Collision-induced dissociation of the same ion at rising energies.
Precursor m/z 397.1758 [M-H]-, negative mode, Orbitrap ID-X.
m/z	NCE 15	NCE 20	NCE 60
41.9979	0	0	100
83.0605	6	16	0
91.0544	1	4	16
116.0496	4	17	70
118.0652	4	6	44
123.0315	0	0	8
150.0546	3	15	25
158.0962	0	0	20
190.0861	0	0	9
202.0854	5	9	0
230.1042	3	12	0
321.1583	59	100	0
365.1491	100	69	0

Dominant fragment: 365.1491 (C21H21N2O4-) at low energy, 41.9979 (CNO-) at high energy.
Peak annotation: 365.1491 C21H21N2O4-, 158.0962 C11H12N-, 150.0546 C8H8NO2-, 118.0652 C8H8N-, 116.0496 C8H6N-, 91.0544 C7H7-, 83.0605 C4H7N2-, 41.9979 CNO-
What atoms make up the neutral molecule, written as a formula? C22H26N2O5
Structural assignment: COC(=O)C(Cc1ccccc1)NC(=O)CCCNC(=O)c1cccc(OC)c1
